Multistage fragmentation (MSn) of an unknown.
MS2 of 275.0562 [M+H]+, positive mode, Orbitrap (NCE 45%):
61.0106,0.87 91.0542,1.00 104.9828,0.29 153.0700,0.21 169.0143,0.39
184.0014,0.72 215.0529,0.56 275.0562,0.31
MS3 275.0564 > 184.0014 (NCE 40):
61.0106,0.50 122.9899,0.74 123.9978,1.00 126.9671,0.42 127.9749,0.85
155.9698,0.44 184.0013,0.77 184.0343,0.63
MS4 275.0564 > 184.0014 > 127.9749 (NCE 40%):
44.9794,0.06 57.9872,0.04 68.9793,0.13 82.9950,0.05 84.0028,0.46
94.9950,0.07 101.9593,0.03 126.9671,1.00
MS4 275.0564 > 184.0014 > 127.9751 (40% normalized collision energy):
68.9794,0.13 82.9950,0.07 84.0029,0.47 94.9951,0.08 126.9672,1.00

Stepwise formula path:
C15H15OS2+ -(C7H7)-> C8H8OS2+ -(C3H4O)-> C5H4S2+
C15H15OS2+ -(C7H7)-> C8H8OS2+ -(C3H4O)-> C5H4S2+
What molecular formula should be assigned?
C15H14OS2
Structure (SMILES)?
O=C1C(=Cc2ccccc2)CCC1=C1SCCS1
